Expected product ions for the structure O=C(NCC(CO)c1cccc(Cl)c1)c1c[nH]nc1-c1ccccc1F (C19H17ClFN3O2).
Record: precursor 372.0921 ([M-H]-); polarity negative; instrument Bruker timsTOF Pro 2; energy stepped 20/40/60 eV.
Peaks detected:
Product m/z	intensity	ion
141.046	6.5
156.045	6.4	C10H6NO-
161.052	38.9	C9H6FN2-
168.033	2.3
184.052	71.6	C10H6N3O-
196.052	5.8	C11H6N3O-
204.059	6.6
352.087	3.6	C19H15ClN3O2-
372.093	100.0	C19H16ClFN3O2-
Collision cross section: 189.0
